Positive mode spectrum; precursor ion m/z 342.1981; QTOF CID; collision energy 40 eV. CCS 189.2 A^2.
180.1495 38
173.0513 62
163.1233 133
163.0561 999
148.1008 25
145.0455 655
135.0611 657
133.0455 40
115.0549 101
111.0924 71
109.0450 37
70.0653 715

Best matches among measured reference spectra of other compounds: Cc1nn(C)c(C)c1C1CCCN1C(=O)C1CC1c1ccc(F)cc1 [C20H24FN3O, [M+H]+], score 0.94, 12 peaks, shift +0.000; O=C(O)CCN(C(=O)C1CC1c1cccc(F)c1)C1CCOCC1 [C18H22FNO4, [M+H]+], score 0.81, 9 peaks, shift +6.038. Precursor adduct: [M+H]+. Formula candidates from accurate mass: C12H26ClF2N7 (+0.6 ppm), C14H32ClN3O2S (+1.3 ppm), C20H24FN3O (+1.4 ppm), C12H31N5O2S2 (-3.2 ppm), C10H25F2N9S (-3.9 ppm); 31 CHNOPSFCl formulas within 10 ppm. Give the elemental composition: C20H24FN3O. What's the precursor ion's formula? C20H25FN3O+. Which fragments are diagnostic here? 109.0450 = fluorobenzyl, 70.0653 = pyrrolinium (proline/pyrrolidine immonium). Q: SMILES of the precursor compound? Cc1nn(C)c(C)c1C1CCCN1C(=O)C1CC1c1cccc(F)c1.
